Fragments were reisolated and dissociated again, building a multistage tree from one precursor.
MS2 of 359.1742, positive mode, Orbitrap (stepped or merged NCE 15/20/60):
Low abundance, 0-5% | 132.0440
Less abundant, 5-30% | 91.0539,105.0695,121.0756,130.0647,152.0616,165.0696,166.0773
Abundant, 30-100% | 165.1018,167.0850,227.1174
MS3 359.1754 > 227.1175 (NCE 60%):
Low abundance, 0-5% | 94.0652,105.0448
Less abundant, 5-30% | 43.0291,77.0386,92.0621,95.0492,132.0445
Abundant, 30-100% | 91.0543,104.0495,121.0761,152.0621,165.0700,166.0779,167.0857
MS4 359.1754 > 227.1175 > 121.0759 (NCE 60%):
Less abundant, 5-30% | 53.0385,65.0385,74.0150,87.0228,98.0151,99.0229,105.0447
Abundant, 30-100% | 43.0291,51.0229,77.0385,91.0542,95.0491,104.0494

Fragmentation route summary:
C23H23N2O2+ -(C9H8O)-> C14H15N2O+ -(C7H6O)-> C7H9N2+
1. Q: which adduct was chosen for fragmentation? [M+H]+
2. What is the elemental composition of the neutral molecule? C23H22N2O2
3. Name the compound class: Benzene and substituted derivatives / Diphenylmethanes
4. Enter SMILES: O=C(CCc1ccccc1)NNC(=O)C(c1ccccc1)c1ccccc1
